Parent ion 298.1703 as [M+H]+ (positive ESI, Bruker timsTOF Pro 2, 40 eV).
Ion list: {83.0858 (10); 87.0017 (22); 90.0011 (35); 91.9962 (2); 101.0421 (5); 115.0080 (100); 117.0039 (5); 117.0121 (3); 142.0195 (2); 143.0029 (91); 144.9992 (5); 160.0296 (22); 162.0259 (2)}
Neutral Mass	297.1623
Fragments	160.0296 C3H6N5OS+, 143.0029 C3H3N4OS+, 115.0080 C2H3N4S+, 90.0011 C2H4NOS+, 83.0858 C6H11+
Formula	C13H23N5OS
Rdbe	5
Groups	amide; thioether
Smiles	CC(C)(C)NC(=O)CSc1nnnn1C1CCCCC1
